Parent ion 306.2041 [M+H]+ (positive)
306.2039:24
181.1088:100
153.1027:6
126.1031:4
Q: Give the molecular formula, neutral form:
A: C14H23N7O
Q: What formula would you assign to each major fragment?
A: 181.1088 C8H13N4O+, 126.1031 C6H12N3+
Q: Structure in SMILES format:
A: CC(C)Cn1ncnc1CN1CCC(O)(Cn2ccnn2)C1
Q: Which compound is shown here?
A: 1-{[1-(2-methylpropyl)-1H-1,2,4-triazol-5-yl]methyl}-3-[(1H-1,2,3-triazol-1-yl)methyl]pyrrolidin-3-ol
Q: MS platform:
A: Bruker timsTOF Pro 2
Q: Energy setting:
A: 20 eV
Q: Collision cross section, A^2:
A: 171.0
